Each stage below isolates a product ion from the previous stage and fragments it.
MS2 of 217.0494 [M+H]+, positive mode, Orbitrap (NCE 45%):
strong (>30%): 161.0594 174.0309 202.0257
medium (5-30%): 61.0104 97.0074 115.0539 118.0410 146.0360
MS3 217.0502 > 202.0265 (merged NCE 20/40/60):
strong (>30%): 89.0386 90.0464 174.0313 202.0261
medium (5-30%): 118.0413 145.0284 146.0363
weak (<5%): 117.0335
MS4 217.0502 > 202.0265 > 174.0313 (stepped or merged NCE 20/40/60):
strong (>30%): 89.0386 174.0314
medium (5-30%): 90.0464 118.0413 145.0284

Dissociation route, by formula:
C12H9O4+ -(CH3)-> C11H6O4+ -(CO)-> C10H6O3+
1. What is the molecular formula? C12H8O4
2. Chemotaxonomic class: Phenylpropanoids and polyketides > Coumarins and derivatives > Furanocoumarins
3. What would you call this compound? methoxsalen
4. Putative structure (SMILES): COc1c2occc2cc2ccc(=O)oc12
5. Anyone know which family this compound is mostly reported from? Apiaceae
